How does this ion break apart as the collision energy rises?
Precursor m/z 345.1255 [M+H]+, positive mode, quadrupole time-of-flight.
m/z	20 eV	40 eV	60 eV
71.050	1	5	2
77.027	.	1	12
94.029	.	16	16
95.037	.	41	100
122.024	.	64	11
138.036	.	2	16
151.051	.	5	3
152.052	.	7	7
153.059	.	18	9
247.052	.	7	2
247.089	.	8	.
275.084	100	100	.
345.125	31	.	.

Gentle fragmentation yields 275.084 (C14H12FN2O3+) as the main ion, while stronger fragmentation makes 95.037 (C5H5NO+) the main ion.
Base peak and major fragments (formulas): 275.084 C14H12FN2O3+, 153.059 C8H8FNO+, 138.036 C7H5FNO+, 95.037 C5H5NO+. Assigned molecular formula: C18H17FN2O4. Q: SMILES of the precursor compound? c1(C(=O)N2CCOc3ccc(F)cc32)ccnc(OC2CCOC2)c1.
